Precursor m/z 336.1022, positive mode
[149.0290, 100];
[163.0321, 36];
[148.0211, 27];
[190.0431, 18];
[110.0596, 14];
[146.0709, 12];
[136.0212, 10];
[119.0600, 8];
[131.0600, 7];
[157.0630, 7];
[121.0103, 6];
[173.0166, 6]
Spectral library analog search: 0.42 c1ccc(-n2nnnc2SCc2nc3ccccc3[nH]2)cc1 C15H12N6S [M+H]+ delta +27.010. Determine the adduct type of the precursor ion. [M+H]+. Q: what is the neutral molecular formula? C16H13N7S. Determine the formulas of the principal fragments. 190.0431 C9H8N3S+; 173.0166 C9H5N2S+. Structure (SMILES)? Cc1cccnc1Nc1nc(-c2cccc(-n3cnnn3)c2)cs1. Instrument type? Orbitrap ID-X. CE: NCE 60%.
